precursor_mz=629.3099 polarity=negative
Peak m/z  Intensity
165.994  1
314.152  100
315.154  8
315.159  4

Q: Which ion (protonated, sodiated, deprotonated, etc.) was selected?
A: [2M-H]-
Q: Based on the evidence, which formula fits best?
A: C17H21N3O3
Q: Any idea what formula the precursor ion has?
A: C34H41N6O6-
Q: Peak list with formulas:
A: 314.152 C17H20N3O3-
Q: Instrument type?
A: Bruker timsTOF Pro 2
Q: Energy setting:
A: 40 eV
Q: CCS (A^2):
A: 265.8
